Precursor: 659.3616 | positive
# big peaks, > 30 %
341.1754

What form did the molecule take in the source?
[2M+Na]+
State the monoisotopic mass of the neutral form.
318.1856
From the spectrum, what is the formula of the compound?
C17H23FN4O
What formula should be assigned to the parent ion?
C34H46F2N8NaO2+
Top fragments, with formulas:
341.1754 C17H23FN4NaO+
Which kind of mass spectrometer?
Bruker timsTOF Pro 2
Which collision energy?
40 eV
Collision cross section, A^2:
263.0
